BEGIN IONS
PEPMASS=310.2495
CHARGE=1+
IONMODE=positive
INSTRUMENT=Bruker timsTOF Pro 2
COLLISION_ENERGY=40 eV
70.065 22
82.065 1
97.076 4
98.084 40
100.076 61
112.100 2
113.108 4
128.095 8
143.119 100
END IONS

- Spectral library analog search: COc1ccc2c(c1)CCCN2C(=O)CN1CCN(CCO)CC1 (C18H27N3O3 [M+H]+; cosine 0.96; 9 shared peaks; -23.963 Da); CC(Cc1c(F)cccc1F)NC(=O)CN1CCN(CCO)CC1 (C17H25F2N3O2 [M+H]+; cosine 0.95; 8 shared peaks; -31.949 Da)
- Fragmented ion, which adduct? [M+H]+
- What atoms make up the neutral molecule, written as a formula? C17H31N3O2
- Functional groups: amide; alcohol; tertiary amine; piperazine
- Structure, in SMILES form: C1CCCC=C1N(CCC)C(=O)CN1CCN(CCO)CC1
